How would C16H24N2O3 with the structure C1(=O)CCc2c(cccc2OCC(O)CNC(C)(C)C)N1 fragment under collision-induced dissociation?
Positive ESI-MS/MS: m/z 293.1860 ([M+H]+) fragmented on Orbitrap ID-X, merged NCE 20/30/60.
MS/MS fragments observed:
55.0178 8 C3H3O+, 56.0494 25 C3H6N+, 57.0699 17 C4H9+, 74.0600 45 C3H8NO+, 122.0601 11 C7H8NO+, 160.0759 10 C10H10NO+, 164.0707 15 C9H10NO2+, 174.0917 11 C11H12NO+, 190.0865 8 C11H12NO2+, 202.0866 47 C12H12NO2+, 237.1238 100 C12H17N2O3+, 293.1866 19 C16H25N2O3+
